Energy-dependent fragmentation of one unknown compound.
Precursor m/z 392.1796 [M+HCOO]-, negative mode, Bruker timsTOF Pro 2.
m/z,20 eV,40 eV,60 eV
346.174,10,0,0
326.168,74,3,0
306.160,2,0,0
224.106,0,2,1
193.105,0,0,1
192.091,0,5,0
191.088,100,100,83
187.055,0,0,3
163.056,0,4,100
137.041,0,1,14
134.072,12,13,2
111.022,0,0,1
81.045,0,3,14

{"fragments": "346.174 C19H22F2N3O-, 326.168 C19H21FN3O-, 134.072 C7H8N3-, 81.045 C4H5N2-", "formula": "C19H23F2N3O", "smiles": "Cn1nccc1CCC(=O)NC1(c2ccc(F)cc2F)CCCCC1"}
